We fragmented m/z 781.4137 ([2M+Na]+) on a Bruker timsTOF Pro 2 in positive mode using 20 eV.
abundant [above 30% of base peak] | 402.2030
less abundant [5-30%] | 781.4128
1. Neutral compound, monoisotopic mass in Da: 379.2121
2. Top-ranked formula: C20H25N7O
